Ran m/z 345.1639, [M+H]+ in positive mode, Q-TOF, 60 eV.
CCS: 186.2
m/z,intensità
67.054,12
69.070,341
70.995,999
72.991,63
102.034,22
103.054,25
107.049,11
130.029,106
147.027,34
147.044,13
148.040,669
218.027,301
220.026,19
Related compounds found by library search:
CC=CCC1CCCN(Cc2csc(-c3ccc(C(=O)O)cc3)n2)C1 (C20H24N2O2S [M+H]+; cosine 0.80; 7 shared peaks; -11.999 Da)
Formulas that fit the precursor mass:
C19H24N2O2S (+2.3 ppm), C13H24ClF3N4O (-7.1 ppm), C11H23ClF2N6O2 (+7.9 ppm), C13H29ClN2O4S (+8.6 ppm); 64 CHNOPSFCl formulas within 10 ppm
What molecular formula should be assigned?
C19H24N2O2S
Key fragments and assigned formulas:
218.027 C11H8NO2S+, 69.070 C5H9+
Tentative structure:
c1(-c2cccc(C(=O)O)c2)nc(CNC2CCCCC2(C)C)cs1
